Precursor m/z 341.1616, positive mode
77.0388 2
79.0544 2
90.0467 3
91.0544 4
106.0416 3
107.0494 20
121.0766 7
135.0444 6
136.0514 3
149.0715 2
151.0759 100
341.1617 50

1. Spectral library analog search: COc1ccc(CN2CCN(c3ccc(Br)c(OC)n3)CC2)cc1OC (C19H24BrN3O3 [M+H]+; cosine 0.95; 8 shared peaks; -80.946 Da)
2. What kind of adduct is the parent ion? [M+H]+
3. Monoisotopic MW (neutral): 340.1535
4. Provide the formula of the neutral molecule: C18H20N4O3
5. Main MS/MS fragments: 151.0759 C9H11O2+, 135.0444 C8H7O2+, 121.0766 C7H9N2+, 107.0494 C7H7O+, 91.0544 C7H7+
6. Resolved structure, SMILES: COc1ccc(Cc2noc(C3CCn4ccnc4C3)n2)cc1OC
7. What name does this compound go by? 3-[(3,4-dimethoxyphenyl)methyl]-5-{5H,6H,7H,8H-imidazo[1,2-a]pyridin-7-yl}-1,2,4-oxadiazole
8. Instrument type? Bruker timsTOF Pro 2
9. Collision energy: 20/40/60 eV combined
10. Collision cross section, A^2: 171.8
